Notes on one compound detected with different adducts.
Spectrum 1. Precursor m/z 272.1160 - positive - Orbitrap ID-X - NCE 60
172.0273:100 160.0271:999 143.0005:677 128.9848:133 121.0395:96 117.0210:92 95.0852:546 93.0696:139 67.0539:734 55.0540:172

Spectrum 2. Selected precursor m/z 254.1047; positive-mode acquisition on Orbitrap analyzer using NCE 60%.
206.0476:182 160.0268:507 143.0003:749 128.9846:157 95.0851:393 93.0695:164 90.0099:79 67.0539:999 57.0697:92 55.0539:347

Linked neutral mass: 271.1087 from 272.1160 as [M+H]+, 271.1080 from 254.1047 as [M+H-H2O]+
Q: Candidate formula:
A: C12H18ClN3O2
Q: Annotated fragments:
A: from the [M+H]+ precursor, 160.0271 C5H7ClN3O+; 143.0005 C5H4ClN2O+; 95.0852 C7H11+; 67.0539 C5H7+; 55.0540 C4H7+
Q: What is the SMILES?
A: C1(O)(CNc2nc(OC)ncc2Cl)CCCCC1
